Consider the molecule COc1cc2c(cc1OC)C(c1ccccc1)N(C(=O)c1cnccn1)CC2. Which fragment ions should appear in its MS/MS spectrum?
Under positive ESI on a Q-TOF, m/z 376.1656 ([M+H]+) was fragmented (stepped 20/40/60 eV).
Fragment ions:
{"m_z": [91.0546, 105.0702, 115.0546, 179.0859, 207.0809, 222.1044, 241.1230, 253.1231], "y": [26, 15, 18, 14, 19, 30, 37, 100], "ann": ["C7H7+", "C8H9+", "C9H7+", "C14H11+", "C15H11O+", "C14H12N3+", "C16H17O2+", "C17H17O2+"]}
